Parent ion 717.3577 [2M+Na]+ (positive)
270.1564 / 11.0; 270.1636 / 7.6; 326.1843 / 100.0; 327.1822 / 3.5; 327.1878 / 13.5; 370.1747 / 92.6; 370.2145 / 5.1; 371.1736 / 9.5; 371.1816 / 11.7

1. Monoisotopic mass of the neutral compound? 347.1845
2. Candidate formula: C18H25N3O4
3. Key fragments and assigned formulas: 370.1747 C18H25N3NaO4+; 326.1843 C17H25N3NaO2+
4. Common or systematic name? 2-({3-[2-(azepan-1-yl)acetamido]phenyl}carbamoyl)-2-methylacetic acid
5. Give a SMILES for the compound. CC(C(=O)O)C(=O)Nc1cccc(NC(=O)CN2CCCCCC2)c1
6. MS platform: Bruker timsTOF Pro 2
7. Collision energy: 40 eV
8. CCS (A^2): 273.8
